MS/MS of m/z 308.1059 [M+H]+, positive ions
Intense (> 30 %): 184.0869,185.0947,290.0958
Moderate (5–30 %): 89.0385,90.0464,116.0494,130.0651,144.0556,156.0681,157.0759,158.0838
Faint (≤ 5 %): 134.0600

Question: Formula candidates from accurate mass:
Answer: C10H21F3NO2PS (+1.1 ppm), C14H17N3O3S (-1.4 ppm), C8H16F3N3O6 (-1.6 ppm); 25 CHNOPSFCl formulas within 5 ppm
Question: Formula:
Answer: C14H17N3O3S
Question: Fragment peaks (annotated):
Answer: 290.0958 C14H16N3O2S+, 184.0869 C11H10N3+, 158.0838 C10H10N2+, 157.0759 C10H9N2+, 134.0600 C8H8NO+, 116.0494 C8H6N+, 90.0464 C7H6+, 89.0385 C7H5+
Question: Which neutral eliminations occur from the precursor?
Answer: H2O (water) to 290.0958
Question: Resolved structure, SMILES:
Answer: O=S(=O)(NCC(O)c1ccc(-n2cccn2)cc1)C1CC1
Question: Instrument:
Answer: Orbitrap ID-X, MSn scans merged into one pseudo-MS2
Question: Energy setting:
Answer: NCE 15/20/40/60 merged
